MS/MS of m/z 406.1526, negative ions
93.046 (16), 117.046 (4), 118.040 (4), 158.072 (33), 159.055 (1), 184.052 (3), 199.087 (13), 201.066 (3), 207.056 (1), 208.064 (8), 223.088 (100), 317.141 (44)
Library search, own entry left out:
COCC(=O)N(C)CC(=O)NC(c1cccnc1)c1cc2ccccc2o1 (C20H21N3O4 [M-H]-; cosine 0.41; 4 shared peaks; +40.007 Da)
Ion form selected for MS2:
[M+HCOO]-
Predicted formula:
C20H19N5O2
Fragmentation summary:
317.141 C19H17N4O-, 223.088 C14H11N2O-, 158.072 C9H8N3-
Give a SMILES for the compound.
Cc1c(C(=O)N2CCc3ccccc3C2C(N)=O)cnn1-c1ccncc1
MS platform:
Bruker timsTOF Pro 2
CE:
40 eV
CCS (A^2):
193.5
